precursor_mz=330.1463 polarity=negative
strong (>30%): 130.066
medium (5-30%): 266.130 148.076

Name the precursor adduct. [M+HCOO]-
Based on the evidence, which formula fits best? C16H19N3O2
What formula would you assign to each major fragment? 266.130 C16H16N3O-; 148.076 C9H10NO-; 130.066 C9H8N-
IHD? 9
Structural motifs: alcohol, urea, benzene ring
Structure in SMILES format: Cn1cccc1CNC(=O)NC1c2ccccc2CC1O
Instrument: Bruker timsTOF Pro 2
Which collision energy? 40 eV
CCS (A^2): 190.7
